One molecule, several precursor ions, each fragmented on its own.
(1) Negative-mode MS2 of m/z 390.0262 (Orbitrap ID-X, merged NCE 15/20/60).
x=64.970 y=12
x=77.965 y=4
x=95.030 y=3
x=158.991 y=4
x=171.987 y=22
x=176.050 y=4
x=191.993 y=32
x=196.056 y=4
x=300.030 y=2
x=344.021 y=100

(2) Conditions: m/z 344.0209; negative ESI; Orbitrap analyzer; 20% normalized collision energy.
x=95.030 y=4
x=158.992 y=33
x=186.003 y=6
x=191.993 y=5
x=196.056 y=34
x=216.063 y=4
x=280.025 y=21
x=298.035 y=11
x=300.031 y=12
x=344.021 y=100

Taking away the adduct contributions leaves 345.0280 from 390.0262 as [M+HCOO]-, 345.0282 from 344.0209 as [M-H]-.
formula: C14H10F3NO4S
fragments: from the [M-H]- precursor, 300.031 C13H9F3NO2S-, 280.025 C13H8F2NO2S-, 191.993 C6H4F2NO2S-, 186.003 C7H5FNO2S-, 158.992 C6H4FO2S-
smiles: c1cc(S(=O)(=O)NCc2cc(C(=O)O)ccc2F)c(F)cc1F
